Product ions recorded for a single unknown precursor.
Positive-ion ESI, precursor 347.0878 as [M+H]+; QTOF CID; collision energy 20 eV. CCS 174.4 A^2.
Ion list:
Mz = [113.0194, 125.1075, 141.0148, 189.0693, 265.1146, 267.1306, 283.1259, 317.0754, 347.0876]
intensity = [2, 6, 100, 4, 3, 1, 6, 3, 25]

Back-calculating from [M+H]+, 347.0878 - 1.0073 yields a neutral mass of 346.0805 Da.
111 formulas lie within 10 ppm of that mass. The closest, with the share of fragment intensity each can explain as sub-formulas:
C14H14ClF3N4O -0.9 ppm, 88%
C9H20ClN4O6P -1.1 ppm, 89%
C14H16F2N2O4S +1.8 ppm, 96%
We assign C14H16F2N2O4S, which fits the MS/MS peaks best (+1.8 ppm; RDBE = 7).
Assigned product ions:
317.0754 C13H15F2N2O3S+, loss of formaldehyde (CH2O)
189.0693 C7H13N2O2S+, loss of C7H4F2O2
141.0148 C7H3F2O+, loss of C7H14N2O3S
Possible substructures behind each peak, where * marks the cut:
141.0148 *C(=O)c1ccc(F)c(F)c1
Output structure c1c(C(=O)N2CCN(S(=O)(=O)C3COC3)CC2)ccc(F)c1F, formula C14H16F2N2O4S.
